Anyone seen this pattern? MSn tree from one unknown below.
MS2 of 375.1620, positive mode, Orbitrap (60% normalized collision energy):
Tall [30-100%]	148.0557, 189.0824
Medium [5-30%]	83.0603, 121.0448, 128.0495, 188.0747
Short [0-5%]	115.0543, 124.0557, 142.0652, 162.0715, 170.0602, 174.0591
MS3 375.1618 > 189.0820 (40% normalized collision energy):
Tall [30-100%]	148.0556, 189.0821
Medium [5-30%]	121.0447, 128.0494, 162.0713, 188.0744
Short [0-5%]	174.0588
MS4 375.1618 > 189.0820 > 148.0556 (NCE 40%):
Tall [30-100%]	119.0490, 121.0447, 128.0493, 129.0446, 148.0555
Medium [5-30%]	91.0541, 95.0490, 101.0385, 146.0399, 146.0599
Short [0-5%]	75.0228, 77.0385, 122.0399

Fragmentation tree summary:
C22H20FN4O+ -(C11H10N2O)-> C11H10FN2+ -(C2H3N)-> C9H7FN+
adduct	[M+H]+
formula	C22H19FN4O
smiles	Cn1ccnc1C(NC(=O)C1CC1c1ccc(C#N)cc1)c1ccccc1F
